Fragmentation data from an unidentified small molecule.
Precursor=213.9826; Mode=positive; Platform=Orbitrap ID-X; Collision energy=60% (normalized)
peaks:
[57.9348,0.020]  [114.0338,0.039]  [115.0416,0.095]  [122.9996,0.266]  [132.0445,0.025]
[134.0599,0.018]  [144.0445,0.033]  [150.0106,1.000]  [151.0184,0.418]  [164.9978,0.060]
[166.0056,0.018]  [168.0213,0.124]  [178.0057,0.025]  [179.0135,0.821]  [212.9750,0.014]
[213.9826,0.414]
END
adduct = [M+H]+
formula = C9H5Cl2NO
groups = phenol; benzene ring; pyridine; aryl chloride
smiles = Oc1c(Cl)cc(Cl)c2cccnc12
name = chloroxine
